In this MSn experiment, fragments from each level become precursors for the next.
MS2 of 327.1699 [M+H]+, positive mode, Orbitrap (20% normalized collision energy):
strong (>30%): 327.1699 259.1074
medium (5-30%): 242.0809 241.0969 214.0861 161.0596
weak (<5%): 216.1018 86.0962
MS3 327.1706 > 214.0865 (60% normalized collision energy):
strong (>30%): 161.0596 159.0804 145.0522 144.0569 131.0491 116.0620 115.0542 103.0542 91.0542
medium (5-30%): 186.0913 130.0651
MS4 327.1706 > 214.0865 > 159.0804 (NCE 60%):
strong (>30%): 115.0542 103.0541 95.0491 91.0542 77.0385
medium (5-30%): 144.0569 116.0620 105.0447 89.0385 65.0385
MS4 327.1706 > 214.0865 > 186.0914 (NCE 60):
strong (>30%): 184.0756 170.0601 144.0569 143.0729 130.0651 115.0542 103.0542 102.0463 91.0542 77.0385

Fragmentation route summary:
C19H23N2O3+ -(C6H11NO)-> C13H12NO2+ -(C2HNO)-> C11H11O+
C19H23N2O3+ -(C6H11NO)-> C13H12NO2+ -(CO)-> C12H12NO+
Q: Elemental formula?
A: C19H22N2O3
Q: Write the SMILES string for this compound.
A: CC1Cc2cc(-c3cc(CC(=O)NC4CCCC4)no3)ccc2O1
